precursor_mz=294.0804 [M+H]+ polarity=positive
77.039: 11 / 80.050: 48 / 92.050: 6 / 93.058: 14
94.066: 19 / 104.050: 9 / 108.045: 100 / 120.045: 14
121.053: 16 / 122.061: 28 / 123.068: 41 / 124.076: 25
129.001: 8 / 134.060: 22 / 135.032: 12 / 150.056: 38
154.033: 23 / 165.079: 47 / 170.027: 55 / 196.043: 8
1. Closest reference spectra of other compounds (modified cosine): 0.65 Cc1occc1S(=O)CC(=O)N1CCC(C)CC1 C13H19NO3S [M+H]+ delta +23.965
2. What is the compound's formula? C14H15NO4S
3. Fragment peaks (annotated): 170.027 C7H8NO2S+, 108.045 C6H6NO+, 80.050 C5H6N+
4. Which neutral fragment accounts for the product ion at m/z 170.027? C7H8O2
5. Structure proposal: COc1ccccc1NC(=O)CS(=O)c1ccoc1C
6. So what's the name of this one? N-(2-methoxyphenyl)-2-[(2-methylfuran-3-yl)sulfinyl]acetamide
7. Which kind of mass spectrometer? Bruker timsTOF Pro 2
8. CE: stepped 20/40/60 eV
9. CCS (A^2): 239.9
